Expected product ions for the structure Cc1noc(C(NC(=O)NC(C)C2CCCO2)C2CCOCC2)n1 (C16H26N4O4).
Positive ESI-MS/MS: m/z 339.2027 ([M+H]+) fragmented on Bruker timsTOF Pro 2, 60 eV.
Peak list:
67.056:5 77.040:9 79.055:16 81.071:3 84.082:10 85.041:5 94.066:3 96.081:9 97.066:100 99.082:9 114.092:21
